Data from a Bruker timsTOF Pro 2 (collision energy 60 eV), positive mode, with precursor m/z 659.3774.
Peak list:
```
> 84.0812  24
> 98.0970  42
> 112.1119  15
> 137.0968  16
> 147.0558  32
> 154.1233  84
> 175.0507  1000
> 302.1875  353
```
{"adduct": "[2M+H]+", "neutral_mass": "329.1852", "precursor_ion": "C34H47N10O4+", "fragments": "154.1233 C9H16NO+, 98.0970 C6H12N+", "diagnostic_ions": "84.0812 = tetrahydropyridinium (piperidine type)", "formula": "C17H23N5O2", "rdbe": "9", "smiles": "CCC1(C)CCCN(C(=O)c2ccc(OC)c(-n3cnnn3)c2)C1", "name": "3-ethyl-1-[4-methoxy-3-(1H-1,2,3,4-tetrazol-1-yl)benzoyl]-3-methylpiperidine"}
